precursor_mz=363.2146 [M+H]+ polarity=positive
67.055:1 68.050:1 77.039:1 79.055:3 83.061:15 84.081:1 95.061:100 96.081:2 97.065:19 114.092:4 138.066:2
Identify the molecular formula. C17H26N6O3
Q: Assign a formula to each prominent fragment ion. 114.092 C6H12NO+; 97.065 C6H9O+; 95.061 C5H7N2+; 83.061 C4H7N2+
Contained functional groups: urea; pyrazole
Structural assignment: Cc1n[nH]cc1CNC(=O)NC(c1nc(C(C)C)no1)C1CCOCC1
MS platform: Bruker timsTOF Pro 2
Energy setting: 60 eV
Collision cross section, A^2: 187.2
